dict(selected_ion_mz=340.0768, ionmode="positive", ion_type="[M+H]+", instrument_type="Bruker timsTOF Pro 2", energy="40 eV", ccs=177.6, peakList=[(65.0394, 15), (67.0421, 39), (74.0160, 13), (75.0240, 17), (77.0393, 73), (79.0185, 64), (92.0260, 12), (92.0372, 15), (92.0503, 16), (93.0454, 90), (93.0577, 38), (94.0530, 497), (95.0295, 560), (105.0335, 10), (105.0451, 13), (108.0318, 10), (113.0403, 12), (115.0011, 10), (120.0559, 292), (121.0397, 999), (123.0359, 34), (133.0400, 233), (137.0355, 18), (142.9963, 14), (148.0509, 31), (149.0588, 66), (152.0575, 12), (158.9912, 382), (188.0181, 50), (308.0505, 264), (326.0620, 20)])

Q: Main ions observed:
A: 158.9912 C6H4FO2S+, 121.0397 C6H5N2O+, 120.0559 C6H6N3+, 95.0295 C6H4F+, 94.0530 C5H6N2+
Q: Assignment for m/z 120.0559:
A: C6H6N3+
Q: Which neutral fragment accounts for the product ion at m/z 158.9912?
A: C8H11N3O2
Q: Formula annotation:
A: C14H14FN3O4S
Q: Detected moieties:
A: ester; methoxy; sulfonamide; benzene ring; pyrazole; aryl fluoride
Q: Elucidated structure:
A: COC(=O)c1cc(C2CN(S(=O)(=O)c3cccc(F)c3)C2)n[nH]1
